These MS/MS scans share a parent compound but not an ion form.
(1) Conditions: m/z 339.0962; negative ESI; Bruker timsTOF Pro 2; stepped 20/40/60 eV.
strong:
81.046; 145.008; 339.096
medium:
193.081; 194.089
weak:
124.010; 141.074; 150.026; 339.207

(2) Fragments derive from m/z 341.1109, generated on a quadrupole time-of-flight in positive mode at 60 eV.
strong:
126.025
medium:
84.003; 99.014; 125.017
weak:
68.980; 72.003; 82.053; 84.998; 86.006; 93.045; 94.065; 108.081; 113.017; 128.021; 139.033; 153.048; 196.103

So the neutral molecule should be 340.1035 from 339.0962 as [M-H]-, 340.1036 from 341.1109 as [M+H]+.
formula	C14H20N4O2S2
fragments	from the [M-H]- precursor, 194.089 C10H14N2S-; 193.081 C10H13N2S-; 145.008 C4H5N2O2S-; 124.010 C5H4N2S-; 81.046 C4H5N2-
smiles	CCCC1CCc2nc(NS(=O)(=O)c3cnn(C)c3)sc2C1
